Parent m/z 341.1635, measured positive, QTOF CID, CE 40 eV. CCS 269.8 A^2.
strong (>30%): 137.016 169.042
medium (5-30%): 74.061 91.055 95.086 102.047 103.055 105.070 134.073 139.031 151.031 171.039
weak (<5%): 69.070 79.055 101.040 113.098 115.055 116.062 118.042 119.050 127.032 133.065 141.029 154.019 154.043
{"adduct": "[M+H]+", "neutral_mass": "340.1554", "precursor_ion": "C17H26ClN2O3+", "fragments": "169.042 C9H10ClO+; 137.016 C8H6Cl+; 105.070 C8H9+", "diagnostic_ions": "91.055 = benzyl/tropylium", "formula": "C17H25ClN2O3", "rdbe": "6", "groups": "methoxy; urea; benzene ring; aryl chloride", "smiles": "COCC(NC(=O)NC1CCOC(C)(C)C1)c1ccc(Cl)cc1"}
